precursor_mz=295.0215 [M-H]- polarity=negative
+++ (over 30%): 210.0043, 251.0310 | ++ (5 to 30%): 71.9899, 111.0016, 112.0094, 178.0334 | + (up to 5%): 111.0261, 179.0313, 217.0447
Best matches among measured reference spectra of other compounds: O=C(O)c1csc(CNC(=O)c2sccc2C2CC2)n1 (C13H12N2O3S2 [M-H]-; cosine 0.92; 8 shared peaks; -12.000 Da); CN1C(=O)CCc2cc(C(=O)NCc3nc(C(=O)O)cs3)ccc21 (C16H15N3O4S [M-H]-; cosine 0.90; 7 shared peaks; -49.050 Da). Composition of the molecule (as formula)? C12H12N2O3S2. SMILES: CCc1ccc(C(=O)NCc2nc(C(=O)O)cs2)s1. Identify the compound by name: 2-{[(5-ethylthiophen-2-yl)formamido]methyl}-1,3-thiazole-4-carboxylic acid. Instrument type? Bruker timsTOF Pro 2. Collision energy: 20/40/60 eV combined. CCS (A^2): 191.0.
